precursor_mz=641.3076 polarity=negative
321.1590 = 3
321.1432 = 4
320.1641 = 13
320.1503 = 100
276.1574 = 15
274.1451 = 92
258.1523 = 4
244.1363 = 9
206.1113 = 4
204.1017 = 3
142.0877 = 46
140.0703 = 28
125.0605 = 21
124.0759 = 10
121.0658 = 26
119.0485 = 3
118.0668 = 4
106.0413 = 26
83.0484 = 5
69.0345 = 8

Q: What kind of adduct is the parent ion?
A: [2M-H]-
Q: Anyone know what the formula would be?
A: C17H23NO5
Q: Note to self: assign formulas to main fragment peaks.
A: 320.1503 C17H22NO5-, 274.1451 C16H20NO3-, 142.0877 C7H12NO2-
Q: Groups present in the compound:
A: carboxylic acid, amide, alcohol, methoxy, benzene ring
Q: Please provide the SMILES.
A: COc1cc(C(=O)O)ccc1CCNC(=O)C1CCC(O)CC1
Q: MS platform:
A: Bruker timsTOF Pro 2
Q: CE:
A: 60 eV
Q: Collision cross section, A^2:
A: 239.3
